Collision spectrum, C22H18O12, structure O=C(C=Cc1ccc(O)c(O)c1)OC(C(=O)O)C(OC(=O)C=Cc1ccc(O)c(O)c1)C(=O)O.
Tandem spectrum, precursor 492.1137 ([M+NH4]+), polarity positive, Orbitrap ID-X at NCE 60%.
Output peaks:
big peaks, above 30% of base peak: 135.044 [C8H7O2+]	145.028 [C9H5O2+]	163.039 [C9H7O3+]
mid-size peaks, 5-30%: 89.038 [C7H5+]	107.049 [C7H7O+]	117.033 [C8H5O+]
small peaks, below 5%: 79.054
